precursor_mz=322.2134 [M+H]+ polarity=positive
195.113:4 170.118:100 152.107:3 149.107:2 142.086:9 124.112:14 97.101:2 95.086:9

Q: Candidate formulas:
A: C14H28FN3O4 (-0.8 ppm), C17H27N3O3 (+2.7 ppm), C15H24FN7 (-5.0 ppm), C11H28N7O2P (+6.0 ppm); 15 CHNOPSFCl formulas within 10 ppm
Q: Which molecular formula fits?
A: C17H27N3O3
Q: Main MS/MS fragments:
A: 170.118 C9H16NO2+, 142.086 C7H12NO2+, 124.112 C8H14N+
Q: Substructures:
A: carboxylic acid, tertiary amine, piperidine
Q: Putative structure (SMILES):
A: CC1CC(C(=O)O)CC(C)N1Cc1noc(C2CCCCC2)n1
Q: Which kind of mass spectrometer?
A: Bruker timsTOF Pro 2
Q: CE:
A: 40 eV
Q: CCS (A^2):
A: 182.3
